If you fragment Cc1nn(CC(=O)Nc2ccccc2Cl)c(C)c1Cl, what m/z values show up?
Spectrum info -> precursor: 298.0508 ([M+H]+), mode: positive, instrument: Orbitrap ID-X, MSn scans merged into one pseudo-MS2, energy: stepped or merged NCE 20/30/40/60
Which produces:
strong (>30%): 143.037 [C6H8ClN2+]
medium (5-30%): 42.034 [C2H4N+] 48.984 80.049 [C5H6N+] 81.057 102.010 116.026 298.051 [C13H14Cl2N3O+]
weak (<5%): 53.038 60.984 74.999 79.054 [C6H7+] 95.049 131.037 [C5H8ClN2+] 140.026 [C7H7ClN+]
